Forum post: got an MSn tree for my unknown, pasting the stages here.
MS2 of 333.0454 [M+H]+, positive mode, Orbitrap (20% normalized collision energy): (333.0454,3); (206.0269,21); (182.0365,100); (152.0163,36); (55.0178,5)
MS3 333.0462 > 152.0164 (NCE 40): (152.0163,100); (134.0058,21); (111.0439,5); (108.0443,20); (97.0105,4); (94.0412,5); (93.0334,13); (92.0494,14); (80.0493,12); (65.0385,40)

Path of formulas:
C16H14ClN2O2S+ -(C9H8ClNO)-> C7H6NOS+
1. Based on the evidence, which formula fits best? C16H13ClN2O2S
2. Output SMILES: c1cccc2oc(SCCC(=O)Nc3ccccc3Cl)nc12
